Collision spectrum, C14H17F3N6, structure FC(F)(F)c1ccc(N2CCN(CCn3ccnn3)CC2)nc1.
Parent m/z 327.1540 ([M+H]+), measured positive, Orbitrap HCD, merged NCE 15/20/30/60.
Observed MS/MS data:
258.1212 (100, C12H15F3N3+), 215.0791 (86, C10H10F3N2+), 307.1478 (46, C14H17F2N6+), 194.0633 (34), 327.1537 (31, C14H18F3N6+), 69.0331 (18), 164.0317 (13)
